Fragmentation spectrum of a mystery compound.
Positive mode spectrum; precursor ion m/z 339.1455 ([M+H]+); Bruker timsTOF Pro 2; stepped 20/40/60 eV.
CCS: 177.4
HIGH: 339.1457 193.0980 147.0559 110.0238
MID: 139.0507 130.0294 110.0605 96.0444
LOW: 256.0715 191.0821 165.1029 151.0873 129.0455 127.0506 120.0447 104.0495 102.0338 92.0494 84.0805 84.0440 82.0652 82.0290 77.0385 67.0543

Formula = C18H18N4O3
Groups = amide, benzene ring, piperidine, pyrimidine
Smiles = c1cccc2c(=O)n(C3CCN(C(=O)c4cc(C)on4)CC3)cnc12
